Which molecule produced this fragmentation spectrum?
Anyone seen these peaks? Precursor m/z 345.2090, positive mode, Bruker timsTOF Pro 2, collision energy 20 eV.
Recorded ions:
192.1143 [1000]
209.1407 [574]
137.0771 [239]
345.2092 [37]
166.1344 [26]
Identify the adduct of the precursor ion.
[M+H]+
Interpreted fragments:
209.1407 C10H17N4O+; 192.1143 C10H14N3O+; 137.0771 C9H10F+
Assign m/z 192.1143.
C10H14N3O+
Give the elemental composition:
C19H25FN4O
Structure, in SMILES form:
Cc1ccc(C(C)NC(=O)N2CCC(Cn3cccn3)CC2)cc1F
